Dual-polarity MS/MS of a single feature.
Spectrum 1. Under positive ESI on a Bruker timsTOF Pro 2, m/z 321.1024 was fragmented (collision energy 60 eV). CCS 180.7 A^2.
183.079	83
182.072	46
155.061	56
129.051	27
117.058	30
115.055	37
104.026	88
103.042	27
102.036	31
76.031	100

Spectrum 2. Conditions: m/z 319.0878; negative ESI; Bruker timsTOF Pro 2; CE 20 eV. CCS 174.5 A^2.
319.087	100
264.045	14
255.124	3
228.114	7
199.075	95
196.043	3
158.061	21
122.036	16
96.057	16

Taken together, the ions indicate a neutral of 320.0951 from 321.1024 as [M+H]+, 320.0951 from 319.0878 as [M-H]-.
Q: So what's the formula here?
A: C14H16N4O3S
Q: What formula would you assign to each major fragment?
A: from the [M-H]- precursor, 264.045 C11H10N3O3S-; 122.036 C5H4N3O-; 96.057 C4H6N3-
Q: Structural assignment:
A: Cc1c[nH]nc1NC(=O)c1cccc(S(=O)(=O)NC2CC2)c1
Q: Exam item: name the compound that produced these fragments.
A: 3-(cyclopropylsulfamoyl)-N-(4-methyl-1H-pyrazol-3-yl)benzamide
